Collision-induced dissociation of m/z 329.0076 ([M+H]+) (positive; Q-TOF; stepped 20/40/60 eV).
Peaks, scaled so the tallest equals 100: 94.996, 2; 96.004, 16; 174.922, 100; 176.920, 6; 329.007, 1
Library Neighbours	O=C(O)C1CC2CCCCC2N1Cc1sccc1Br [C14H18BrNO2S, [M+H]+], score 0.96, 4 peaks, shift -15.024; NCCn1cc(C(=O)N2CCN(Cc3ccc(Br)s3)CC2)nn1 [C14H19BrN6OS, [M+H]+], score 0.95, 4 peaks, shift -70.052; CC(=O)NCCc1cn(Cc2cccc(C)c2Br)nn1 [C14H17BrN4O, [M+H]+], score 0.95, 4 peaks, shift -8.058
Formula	C11H13BrN4OS
Fragments	174.922 C5H4BrS+, 96.004 C5H4S+
Smiles	CC(=O)N(C)Cc1cn(Cc2ccc(Br)s2)nn1
